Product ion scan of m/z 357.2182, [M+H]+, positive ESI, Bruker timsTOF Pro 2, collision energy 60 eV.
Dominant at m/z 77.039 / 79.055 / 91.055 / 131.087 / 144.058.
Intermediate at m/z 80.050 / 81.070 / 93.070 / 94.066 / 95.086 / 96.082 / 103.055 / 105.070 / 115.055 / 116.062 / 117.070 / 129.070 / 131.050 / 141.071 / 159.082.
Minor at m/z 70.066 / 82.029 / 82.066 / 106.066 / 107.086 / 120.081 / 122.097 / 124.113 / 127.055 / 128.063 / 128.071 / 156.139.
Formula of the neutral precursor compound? C21H28N2O3. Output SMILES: COCC1(C2CCC2)CN(C(=O)NCCc2c(C)oc3ccccc23)C1.
